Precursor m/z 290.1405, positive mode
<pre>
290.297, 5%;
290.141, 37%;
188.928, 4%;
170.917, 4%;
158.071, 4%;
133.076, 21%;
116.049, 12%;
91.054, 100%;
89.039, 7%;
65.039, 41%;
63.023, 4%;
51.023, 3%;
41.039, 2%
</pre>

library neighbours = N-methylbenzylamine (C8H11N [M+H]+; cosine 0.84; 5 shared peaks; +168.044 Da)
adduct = [M+H-H2O]+
candidate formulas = C11H22ClF4N3 (-0.2 ppm), C17H17N5O (+1.6 ppm), C14H18FN5O2 (-2.2 ppm), C15H22N3O2P (-3.8 ppm); 11 CHNOPSFCl formulas within 5 ppm
formula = C17H17N5O
smiles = Nc1nc(NCc2ccccc2)nc(-c2ccccc2CO)n1
name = Ogerin
instrument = Orbitrap ID-X, MSn scans merged into one pseudo-MS2
collision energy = merged NCE 20/40/45/60
